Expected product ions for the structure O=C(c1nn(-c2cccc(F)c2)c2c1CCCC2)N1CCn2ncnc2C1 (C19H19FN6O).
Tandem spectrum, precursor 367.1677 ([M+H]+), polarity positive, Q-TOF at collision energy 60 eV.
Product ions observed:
dominant (>30%)	243.093 / 95.030 / 173.052
intermediate (5-30%)	122.040 / 148.056 / 215.062 / 161.055 / 200.075 / 174.064 / 188.086 / 146.040 / 135.048 / 187.068 / 160.056 / 199.068 / 186.067
minor (<5%)	213.083 / 94.066 / 215.098 / 147.039
CCS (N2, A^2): 194.0
